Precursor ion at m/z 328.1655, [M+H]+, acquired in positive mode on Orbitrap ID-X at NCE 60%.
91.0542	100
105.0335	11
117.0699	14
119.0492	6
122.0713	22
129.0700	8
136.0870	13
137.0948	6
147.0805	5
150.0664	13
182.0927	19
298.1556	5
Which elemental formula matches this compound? C18H21N3O3. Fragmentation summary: 182.0927 C8H12N3O2+, 150.0664 C7H8N3O+, 137.0948 C7H11N3+, 136.0870 C7H10N3+, 129.0700 C10H9+, 122.0713 C6H8N3+, 117.0699 C9H9+, 91.0542 C7H7+. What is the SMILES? COC(=O)C1CCc2nnc(C3OCCC3c3ccccc3)n2C1.
